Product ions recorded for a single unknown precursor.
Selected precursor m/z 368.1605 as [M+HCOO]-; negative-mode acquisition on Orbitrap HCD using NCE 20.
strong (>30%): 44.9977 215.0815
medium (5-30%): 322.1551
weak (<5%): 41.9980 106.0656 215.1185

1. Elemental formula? C19H21N3O2
2. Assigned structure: Cc1ccccc1NC(=O)NCC(O)c1ccc2c(ccn2C)c1
